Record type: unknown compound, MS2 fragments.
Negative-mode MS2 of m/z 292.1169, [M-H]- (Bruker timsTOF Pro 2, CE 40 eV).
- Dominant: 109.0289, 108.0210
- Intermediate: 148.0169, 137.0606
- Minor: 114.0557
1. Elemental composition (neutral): C15H19NO5
2. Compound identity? 2-[N-cyclopropyl-2-(2-ethoxyphenoxy)acetamido]acetic acid
3. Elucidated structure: CCOc1ccccc1OCC(=O)N(CC(=O)O)C1CC1
